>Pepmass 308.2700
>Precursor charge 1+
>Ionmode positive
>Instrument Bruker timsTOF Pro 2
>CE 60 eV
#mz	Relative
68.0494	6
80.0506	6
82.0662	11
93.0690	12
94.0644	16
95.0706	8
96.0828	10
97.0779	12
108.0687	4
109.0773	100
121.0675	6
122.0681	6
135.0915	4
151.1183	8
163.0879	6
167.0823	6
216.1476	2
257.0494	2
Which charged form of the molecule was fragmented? [M+H]+
Neutral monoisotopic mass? 307.2624
Deduce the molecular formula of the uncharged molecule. C18H33N3O
Canonical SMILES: CCCn1nc(C)c(CNCC2CCOC2C(C)(C)C)c1C
